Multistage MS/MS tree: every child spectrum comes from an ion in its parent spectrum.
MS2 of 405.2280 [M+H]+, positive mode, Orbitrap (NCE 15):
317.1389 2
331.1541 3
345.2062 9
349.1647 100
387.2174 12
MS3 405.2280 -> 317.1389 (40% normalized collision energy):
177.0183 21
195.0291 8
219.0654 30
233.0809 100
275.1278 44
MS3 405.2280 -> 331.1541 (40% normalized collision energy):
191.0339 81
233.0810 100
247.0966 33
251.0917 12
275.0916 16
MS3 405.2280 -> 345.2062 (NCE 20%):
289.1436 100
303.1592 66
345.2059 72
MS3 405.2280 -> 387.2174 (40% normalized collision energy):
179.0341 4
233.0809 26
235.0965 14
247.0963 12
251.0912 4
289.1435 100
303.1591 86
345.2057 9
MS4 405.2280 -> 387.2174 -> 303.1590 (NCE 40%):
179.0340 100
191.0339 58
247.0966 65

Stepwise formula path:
C23H33O6+ -(C5H12O)-> C18H21O5+
C23H33O6+ -(C4H10O)-> C19H23O5+
C23H33O6+ -(C2H4O2)-> C21H29O4+
C23H33O6+ -(H2O)-> C23H31O5+ -(C5H8O)-> C18H23O4+
formula: C23H32O6
smiles: CCCC(CC(=O)O)c1c(OC)c(CC=C(C)C)c(O)c2c1OC(C)C(C)C2=O
